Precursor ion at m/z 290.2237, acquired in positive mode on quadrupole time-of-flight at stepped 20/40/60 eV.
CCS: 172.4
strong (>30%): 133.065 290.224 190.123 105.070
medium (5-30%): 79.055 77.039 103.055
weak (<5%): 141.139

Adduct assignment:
[M+H]+
Anyone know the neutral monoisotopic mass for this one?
289.2154
State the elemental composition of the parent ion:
C17H28N3O+
Dominant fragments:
190.123 C12H16NO+; 133.065 C9H9O+; 105.070 C8H9+; 103.055 C8H7+; 79.055 C6H7+; 77.039 C6H5+
Suggest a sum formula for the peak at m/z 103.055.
C8H7+
Which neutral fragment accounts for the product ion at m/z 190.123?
C5H12N2
Diagnostic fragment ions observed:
77.039 = phenyl
Deduce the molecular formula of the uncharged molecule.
C17H27N3O
Anyone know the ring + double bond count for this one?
6
Functional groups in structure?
amide, tertiary amine, benzene ring, piperazine
Compound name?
2,3-dimethyl-N-[3-(4-methylpiperazin-1-yl)propyl]benzamide
Identify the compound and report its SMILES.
Cc1cccc(C(=O)NCCCN2CCN(C)CC2)c1C
